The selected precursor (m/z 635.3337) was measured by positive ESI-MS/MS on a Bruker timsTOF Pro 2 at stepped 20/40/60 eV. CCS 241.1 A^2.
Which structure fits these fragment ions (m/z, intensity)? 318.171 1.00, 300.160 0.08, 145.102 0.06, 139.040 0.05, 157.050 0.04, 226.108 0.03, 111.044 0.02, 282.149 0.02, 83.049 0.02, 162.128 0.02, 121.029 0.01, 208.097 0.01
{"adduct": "[2M+H]+", "formula": "C18H23NO4", "smiles": "Cc1ccccc1C1CCCN1C(=O)C1=CC(O)C(O)C(O)C1"}
